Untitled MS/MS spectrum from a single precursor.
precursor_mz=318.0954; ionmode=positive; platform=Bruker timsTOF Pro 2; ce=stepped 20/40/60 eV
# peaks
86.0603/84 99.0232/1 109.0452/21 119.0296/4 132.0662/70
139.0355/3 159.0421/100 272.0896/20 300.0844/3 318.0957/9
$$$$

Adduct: [M+H]+
Formula: C14H14F3NO4
Smiles: O=C(O)C1COCCN1C(=O)Cc1cccc(C(F)(F)F)c1
